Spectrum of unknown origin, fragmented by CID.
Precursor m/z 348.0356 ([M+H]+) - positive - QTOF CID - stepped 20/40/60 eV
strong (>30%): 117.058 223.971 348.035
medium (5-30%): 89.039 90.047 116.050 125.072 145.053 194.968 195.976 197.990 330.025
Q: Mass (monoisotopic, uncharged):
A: 347.0269
Q: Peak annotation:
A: 330.025 C15H13BrN3O+; 223.971 C9H7BrNO+; 195.976 C8H7BrN+; 194.968 C8H6BrN+; 145.053 C9H7NO+; 125.072 C6H9N2O+; 117.058 C8H7N+; 116.050 C8H6N+
Q: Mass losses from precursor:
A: H2O (water) to 330.025
Q: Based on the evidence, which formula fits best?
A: C15H14BrN3O2
Q: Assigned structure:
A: Cc1ccc(O)c(NC(=O)c2cc(Br)cnc2C2CC2)n1
Q: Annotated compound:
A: 5-bromo-2-cyclopropyl-N-(3-hydroxy-6-methylpyridin-2-yl)pyridine-3-carboxamide
